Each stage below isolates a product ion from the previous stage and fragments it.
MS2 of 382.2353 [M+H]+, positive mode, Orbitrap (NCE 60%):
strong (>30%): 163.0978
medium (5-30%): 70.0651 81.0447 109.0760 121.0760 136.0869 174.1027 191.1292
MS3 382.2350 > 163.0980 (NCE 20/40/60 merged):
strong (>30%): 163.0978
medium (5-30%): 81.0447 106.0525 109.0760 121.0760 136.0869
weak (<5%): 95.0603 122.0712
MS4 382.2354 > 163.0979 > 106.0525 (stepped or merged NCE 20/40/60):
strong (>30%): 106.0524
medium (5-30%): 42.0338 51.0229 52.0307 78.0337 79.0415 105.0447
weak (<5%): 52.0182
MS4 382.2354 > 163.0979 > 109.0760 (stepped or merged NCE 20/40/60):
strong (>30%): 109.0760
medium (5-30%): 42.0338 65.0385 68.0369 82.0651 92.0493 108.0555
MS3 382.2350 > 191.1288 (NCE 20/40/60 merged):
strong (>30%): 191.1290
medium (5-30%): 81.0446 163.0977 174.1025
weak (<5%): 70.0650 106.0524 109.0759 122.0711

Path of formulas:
C20H28N7O+ -(C12H17N3O)-> C8H11N4+ -(C2H5N2)-> C6H6N2+
C20H28N7O+ -(C12H17N3O)-> C8H11N4+ -(C2H2N2)-> C6H9N2+
C20H28N7O+ -(C10H13N3O)-> C10H15N4+
1. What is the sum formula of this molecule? C20H27N7O
2. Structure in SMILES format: Cc1nc(C(=O)N2CCn3nc(C4CC4)cc3C2)nc(N2CCC(N)C2)c1C
